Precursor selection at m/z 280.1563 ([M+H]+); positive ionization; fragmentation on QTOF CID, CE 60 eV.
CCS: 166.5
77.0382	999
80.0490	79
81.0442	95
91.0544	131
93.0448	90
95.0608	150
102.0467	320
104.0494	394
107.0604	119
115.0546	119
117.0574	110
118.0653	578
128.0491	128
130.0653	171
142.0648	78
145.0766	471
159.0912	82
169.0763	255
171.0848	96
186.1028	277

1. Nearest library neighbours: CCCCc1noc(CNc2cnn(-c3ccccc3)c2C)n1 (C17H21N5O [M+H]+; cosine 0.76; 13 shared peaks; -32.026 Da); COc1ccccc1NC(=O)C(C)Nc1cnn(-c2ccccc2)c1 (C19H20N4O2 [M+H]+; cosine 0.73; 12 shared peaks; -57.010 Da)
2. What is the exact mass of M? 279.1484
3. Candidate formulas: C16H17N5 (+2.2 ppm), C12H22FNO5 (+2.9 ppm), C12H25NO4S (-5.0 ppm), C10H19F2N5O2 (-5.9 ppm), C15H21NO4 (+7.0 ppm); 14 CHNOPSFCl formulas within 10 ppm
4. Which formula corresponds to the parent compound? C16H17N5
5. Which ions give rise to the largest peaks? 186.1028 C11H12N3+; 169.0763 C11H9N2+; 107.0604 C6H7N2+; 95.0608 C5H7N2+; 77.0382 C6H5+
6. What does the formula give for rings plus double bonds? 11
7. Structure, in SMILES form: Cc1nn(-c2ccccc2)c(C)c1NCc1ncccn1
